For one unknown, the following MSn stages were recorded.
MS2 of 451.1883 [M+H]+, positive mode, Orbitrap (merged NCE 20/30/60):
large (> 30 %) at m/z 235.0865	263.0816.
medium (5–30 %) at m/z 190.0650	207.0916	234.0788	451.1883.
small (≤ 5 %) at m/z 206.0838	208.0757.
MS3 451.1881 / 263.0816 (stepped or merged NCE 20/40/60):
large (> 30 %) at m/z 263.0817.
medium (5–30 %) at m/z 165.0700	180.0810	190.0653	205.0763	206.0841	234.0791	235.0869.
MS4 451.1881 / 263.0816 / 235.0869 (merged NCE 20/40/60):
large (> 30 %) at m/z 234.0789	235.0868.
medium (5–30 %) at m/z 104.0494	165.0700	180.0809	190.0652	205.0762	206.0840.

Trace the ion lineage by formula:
C26H23N6O2+, minus C10H12N4 gives C16H11N2O2+, minus CO gives C15H11N2O+
1. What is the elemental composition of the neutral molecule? C26H22N6O2
2. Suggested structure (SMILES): N#Cc1cccnc1N1CCN(C(=O)c2cccc(Cc3n[nH]c(=O)c4ccccc34)c2)CC1
